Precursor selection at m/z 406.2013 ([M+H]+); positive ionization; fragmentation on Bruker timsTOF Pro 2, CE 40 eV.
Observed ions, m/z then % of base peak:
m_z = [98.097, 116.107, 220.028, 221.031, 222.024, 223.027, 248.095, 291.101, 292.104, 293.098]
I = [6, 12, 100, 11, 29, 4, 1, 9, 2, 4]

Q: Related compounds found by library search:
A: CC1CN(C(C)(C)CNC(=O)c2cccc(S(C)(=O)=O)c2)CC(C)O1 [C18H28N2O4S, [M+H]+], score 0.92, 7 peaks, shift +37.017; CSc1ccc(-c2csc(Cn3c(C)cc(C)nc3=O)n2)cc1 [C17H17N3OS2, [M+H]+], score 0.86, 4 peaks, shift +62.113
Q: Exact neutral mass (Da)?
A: 405.1932
Q: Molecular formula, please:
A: C20H28ClN5O2
Q: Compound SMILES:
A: Cc1nn(-c2cccc(Cl)c2)nc1C(=O)NCC(C)(C)N1CC(C)OC(C)C1
Q: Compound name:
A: 2-(3-chlorophenyl)-N-[2-(2,6-dimethylmorpholin-4-yl)-2-methylpropyl]-5-methyl-2H-1,2,3-triazole-4-carboxamide
